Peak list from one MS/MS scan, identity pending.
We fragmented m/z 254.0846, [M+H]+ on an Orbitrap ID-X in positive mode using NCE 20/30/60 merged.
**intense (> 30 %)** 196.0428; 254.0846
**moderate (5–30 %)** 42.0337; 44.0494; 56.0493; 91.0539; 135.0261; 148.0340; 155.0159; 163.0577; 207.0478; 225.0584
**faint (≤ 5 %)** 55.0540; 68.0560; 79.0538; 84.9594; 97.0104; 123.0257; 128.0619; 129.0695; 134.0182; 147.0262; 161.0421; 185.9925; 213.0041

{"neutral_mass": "253.0773", "precursor_ion": "C12H16NO3S+", "fragments": "196.0428 C9H10NO2S+, 148.0340 C9H8S+, 56.0493 C3H6N+, 44.0494 C2H6N+, 42.0337 C2H4N+", "formula": "C12H15NO3S", "rdbe": "6", "groups": "carboxylic acid; secondary amine; piperidine; thiophene", "smiles": "O=C(O)c1cc2c(s1)CCOC21CCNCC1", "name": "6',7'-dihydrospiro[piperidine-4,4'-thieno[3,2-c]pyran]-2'-carboxylic acid"}
